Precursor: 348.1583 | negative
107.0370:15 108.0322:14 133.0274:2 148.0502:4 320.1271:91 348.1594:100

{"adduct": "[M-H]-", "formula": "C18H19N7O", "precursor_ion": "C18H18N7O-", "neutral_losses": "C2H4 (ethylene) to 320.1271", "groups": "amide, benzene ring", "smiles": "Cc1nc(C(=O)N2Cc3ccccc3C3(CCC3)C2)nn1-c1nnc[nH]1", "instrument": "Bruker timsTOF Pro 2", "collision_energy": "stepped 20/40/60 eV", "ccs": "188.3"}
